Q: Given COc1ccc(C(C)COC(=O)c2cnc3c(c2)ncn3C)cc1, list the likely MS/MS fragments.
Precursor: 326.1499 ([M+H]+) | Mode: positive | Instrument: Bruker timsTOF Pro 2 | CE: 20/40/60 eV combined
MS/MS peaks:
93.045 4
121.065 2 C8H9O+
132.056 19 C7H6N3+
134.072 11 C7H8N3+
149.097 3 C10H13O+
178.062 100 C8H8N3O2+
326.151 31 C18H20N3O3+
CCS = 171.9
